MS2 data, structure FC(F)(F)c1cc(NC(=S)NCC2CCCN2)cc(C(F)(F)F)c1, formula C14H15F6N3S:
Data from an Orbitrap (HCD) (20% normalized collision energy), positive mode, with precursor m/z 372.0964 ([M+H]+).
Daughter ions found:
mz=372.096 int=100.0 "C14H16F6N3S+", mz=101.107 int=70.1 "C5H13N2+", mz=84.081 int=31.4 "C5H10N+", mz=101.042 int=8.5, mz=143.064 int=5.2 "C6H11N2S+", mz=355.069 int=2.5 "C14H13F6N2S+"
